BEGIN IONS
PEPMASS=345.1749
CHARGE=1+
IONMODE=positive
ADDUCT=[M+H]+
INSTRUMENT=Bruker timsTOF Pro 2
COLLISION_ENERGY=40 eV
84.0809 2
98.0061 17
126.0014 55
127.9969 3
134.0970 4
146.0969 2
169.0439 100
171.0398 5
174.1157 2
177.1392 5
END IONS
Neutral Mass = 344.1671
Precursor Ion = C18H25N4OS+
Fragments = 177.1392 C11H17N2+; 169.0439 C7H9N2OS+; 134.0970 C9H12N+; 126.0014 C5H4NOS+; 98.0061 C4H4NS+
Formula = C18H24N4OS
Rdbe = 9
Groups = amide; tertiary amine; aniline nitrogen; benzene ring; piperazine; thiazole
Smiles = Cc1cccc(N2CCN(CCNC(=O)c3cnc(C)s3)CC2)c1
Name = 2-methyl-N-{2-[4-(3-methylphenyl)piperazin-1-yl]ethyl}-1,3-thiazole-5-carboxamide
